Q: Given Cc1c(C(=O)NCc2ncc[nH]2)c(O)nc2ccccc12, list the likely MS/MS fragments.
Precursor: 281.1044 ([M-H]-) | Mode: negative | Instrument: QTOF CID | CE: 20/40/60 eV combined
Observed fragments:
158.0613, 0.551 [C10H8NO-]; 183.0568, 0.250 [C11H7N2O-]; 201.0677, 1.000 [C11H9N2O2-]; 281.1026, 0.170 [C15H13N4O2-]
